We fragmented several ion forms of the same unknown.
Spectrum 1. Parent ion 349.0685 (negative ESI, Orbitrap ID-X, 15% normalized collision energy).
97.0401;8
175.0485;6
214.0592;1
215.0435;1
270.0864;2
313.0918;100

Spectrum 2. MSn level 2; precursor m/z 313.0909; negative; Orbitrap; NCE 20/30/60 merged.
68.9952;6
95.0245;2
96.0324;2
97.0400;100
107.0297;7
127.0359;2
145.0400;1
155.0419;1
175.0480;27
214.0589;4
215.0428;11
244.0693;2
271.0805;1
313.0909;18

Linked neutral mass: 314.0991 from 349.0685 as [M+Cl]-; 314.0982 from 313.0909 as [M-H]-
Elemental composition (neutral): C13H13F3N4O2. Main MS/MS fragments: from the [M+Cl]- precursor, 313.0918 C13H12F3N4O2-, 175.0485 C7H6F3N2-, 97.0401 C4H5N2O-. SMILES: Cc1cc(NC(=O)Cn2nc(C(F)(F)F)cc2C2CC2)no1.
